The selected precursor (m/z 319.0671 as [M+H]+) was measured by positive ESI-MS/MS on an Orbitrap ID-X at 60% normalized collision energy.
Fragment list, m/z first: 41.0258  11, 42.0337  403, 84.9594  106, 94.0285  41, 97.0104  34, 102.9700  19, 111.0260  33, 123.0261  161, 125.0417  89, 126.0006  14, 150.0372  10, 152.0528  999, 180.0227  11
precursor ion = C14H15N4OS2+
formula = C14H14N4OS2
groups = tertiary amine, thiophene, pyrimidine
smiles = Cc1cc(=O)n2nc(CN3CCc4sccc4C3)sc2n1
